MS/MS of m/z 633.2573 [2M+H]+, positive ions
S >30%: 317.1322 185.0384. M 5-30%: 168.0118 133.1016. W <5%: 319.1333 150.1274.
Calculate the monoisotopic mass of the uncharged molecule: 316.1245. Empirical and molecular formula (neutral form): C17H20N2O2S. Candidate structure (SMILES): c1cc(C(C)NC(=O)CNC(=O)c2cccs2)ccc1CC. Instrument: Bruker timsTOF Pro 2. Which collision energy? 20 eV. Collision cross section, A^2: 240.0.
